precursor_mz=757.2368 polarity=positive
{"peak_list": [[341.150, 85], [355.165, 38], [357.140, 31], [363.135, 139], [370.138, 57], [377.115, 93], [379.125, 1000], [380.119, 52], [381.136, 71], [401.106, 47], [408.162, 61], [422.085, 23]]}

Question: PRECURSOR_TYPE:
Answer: [2M+H]+
Question: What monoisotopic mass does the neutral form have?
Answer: 378.1162
Question: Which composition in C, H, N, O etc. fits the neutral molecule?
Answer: C17H19FN4O3S
Question: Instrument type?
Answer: Bruker timsTOF Pro 2
Question: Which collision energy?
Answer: 20 eV
Question: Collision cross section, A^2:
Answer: 255.5
